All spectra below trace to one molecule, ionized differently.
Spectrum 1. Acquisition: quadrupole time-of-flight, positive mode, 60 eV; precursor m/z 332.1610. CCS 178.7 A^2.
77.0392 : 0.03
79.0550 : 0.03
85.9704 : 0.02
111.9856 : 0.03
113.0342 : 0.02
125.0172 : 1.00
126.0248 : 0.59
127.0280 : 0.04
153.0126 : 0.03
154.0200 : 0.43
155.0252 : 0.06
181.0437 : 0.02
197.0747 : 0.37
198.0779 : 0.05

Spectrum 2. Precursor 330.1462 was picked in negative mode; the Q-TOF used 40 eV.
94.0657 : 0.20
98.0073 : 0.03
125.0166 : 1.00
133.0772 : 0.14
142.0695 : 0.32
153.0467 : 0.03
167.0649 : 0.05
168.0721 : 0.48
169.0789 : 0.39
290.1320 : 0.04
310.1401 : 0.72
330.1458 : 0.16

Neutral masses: 331.1537 from 332.1610 as [M+H]+; 331.1535 from 330.1462 as [M-H]-.
Formula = C15H23F2N3OS
Fragments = from the [M-H]- precursor, 310.1401 C15H21FN3OS-, 168.0721 C8H12N2S-, 167.0649 C8H11N2S-, 142.0695 C7H12NS-, 94.0657 C6H8N-
Smiles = Cc1nc(CC(C)C)c(NC(=O)N2CCCC(F)(F)CC2)s1
